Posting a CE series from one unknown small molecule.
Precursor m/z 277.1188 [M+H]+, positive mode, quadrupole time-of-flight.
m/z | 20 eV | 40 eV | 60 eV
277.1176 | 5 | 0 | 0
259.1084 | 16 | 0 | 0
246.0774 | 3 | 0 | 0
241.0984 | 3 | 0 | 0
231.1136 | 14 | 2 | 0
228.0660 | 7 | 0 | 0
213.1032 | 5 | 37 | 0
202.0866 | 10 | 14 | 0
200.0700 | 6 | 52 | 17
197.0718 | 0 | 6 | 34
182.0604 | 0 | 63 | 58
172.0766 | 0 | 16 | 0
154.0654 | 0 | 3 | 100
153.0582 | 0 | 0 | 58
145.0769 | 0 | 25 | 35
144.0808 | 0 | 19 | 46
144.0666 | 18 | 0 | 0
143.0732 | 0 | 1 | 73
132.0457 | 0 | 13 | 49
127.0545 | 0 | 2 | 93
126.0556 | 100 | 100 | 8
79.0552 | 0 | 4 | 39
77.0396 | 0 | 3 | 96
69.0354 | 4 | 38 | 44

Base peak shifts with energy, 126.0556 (C6H8NO2+) first, then 154.0654 (C11H8N+) at the top of the ramp.
1. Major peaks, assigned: 259.1084 C14H15N2O3+, 231.1136 C13H15N2O2+, 213.1032 C13H13N2O+, 202.0866 C12H12NO2+, 200.0700 C12H10NO2+, 197.0718 C12H9N2O+, 182.0604 C12H8NO+, 172.0766 C11H10NO+
2. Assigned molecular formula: C14H16N2O4
3. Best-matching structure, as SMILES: CNC(=O)C1(C(=O)Nc2cccc(CC(=O)O)c2)CC1
